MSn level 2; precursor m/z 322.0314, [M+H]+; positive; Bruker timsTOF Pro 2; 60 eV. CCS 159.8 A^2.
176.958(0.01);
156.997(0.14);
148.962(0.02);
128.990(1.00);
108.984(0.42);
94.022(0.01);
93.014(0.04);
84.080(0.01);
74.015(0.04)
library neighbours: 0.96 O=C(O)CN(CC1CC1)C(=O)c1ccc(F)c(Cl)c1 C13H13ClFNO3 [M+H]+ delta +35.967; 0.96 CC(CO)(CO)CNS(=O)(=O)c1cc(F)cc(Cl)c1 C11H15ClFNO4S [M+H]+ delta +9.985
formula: C12H13ClFNO4S
rdbe: 6
smiles: CC1(C(=O)O)CCN(S(=O)(=O)c2cc(F)ccc2Cl)C1
